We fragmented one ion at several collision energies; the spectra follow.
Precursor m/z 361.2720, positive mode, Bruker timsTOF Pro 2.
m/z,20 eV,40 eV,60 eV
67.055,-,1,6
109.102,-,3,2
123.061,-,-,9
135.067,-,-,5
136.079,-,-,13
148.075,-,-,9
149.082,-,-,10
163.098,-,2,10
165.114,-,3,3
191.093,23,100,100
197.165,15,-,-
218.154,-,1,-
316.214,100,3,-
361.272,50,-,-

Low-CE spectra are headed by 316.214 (C17H26N5O+); high-CE spectra are headed by 191.093 (C9H11N4O+).
{"adduct": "[M+H]+", "fragments": "316.214 C17H26N5O+, 197.165 C11H21N2O+, 191.093 C9H11N4O+, 163.098 C8H11N4+", "formula": "C19H32N6O", "name": "N-{[1-(dimethylamino)cycloheptyl]methyl}-4,5,7-trimethyl-4H,7H-[1,2,4]triazolo[1,5-a]pyrimidine-6-carboxamide", "smiles": "CC1=C(C(=O)NCC2(N(C)C)CCCCCC2)C(C)n2ncnc2N1C"}
